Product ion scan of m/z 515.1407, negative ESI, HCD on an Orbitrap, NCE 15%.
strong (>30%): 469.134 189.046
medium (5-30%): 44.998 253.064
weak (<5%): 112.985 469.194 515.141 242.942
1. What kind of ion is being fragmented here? [M+HCOO]-
2. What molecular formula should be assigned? C23H23FN4O4S
3. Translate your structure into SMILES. O=C(NCCn1nc(-c2ccc(F)cc2)ccc1=O)c1ccc(S(=O)(=O)N2CCCC2)cc1
